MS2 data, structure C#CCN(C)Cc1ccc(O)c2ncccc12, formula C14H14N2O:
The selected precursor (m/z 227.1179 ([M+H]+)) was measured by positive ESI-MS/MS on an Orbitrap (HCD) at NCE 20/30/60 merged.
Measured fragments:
m/z 68.0494 | intensity 38
m/z 95.0490 | intensity 4
m/z 96.0442 | intensity 5
m/z 103.0541 | intensity 7
m/z 115.0541 | intensity 10
m/z 117.0572 | intensity 15
m/z 130.0652 | intensity 19
m/z 132.0808 | intensity 9
m/z 141.0574 | intensity 2
m/z 142.0652 | intensity 9
m/z 145.0523 | intensity 12
m/z 146.0601 | intensity 3
m/z 158.0603 | intensity 100
m/z 159.0680 | intensity 6
m/z 160.0759 | intensity 86
m/z 227.1185 | intensity 11
